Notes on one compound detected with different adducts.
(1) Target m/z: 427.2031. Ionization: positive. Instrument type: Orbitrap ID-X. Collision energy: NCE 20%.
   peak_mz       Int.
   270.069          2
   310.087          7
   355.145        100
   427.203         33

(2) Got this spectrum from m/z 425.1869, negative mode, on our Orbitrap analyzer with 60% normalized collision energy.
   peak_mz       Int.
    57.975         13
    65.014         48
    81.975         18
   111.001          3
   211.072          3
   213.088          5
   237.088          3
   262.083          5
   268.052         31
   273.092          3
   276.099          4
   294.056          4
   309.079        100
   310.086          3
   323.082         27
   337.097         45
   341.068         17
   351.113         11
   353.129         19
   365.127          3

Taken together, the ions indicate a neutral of 426.1958 from 427.2031 as [M+H]+, 426.1942 from 425.1869 as [M-H]-.
Give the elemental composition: C20H26N8OS. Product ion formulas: from the [M-H]- precursor, 353.129 C16H17N8S-, 337.097 C15H13N8S-, 323.082 C14H11N8S-, 81.975 C3NS-, 65.014 C3HN2-. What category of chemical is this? Organoheterocyclic compounds / Imidazopyrazines. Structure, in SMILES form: c1(Nc2nc(C)cn3c(-c4cn[nH]c4)cnc23)cc(CN(CC)C(C)(C)CO)ns1.
